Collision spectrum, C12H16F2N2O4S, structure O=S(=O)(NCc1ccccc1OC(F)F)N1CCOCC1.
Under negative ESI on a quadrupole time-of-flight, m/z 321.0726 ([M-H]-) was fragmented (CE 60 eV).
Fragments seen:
ProductMz: 63.9628 77.9658 78.9734 79.9813 93.0350 118.0296 121.0069 135.0224 165.0344
RA: 8 100 57 31 52 5 6 9 50
annotation: [O2S-] [NO2S-] [HNO2S-] [H2NO2S-] [C6H5O-] [C7H4NO-] [C2H5N2O2S-] [C3H7N2O2S-] -
CCS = 163.5
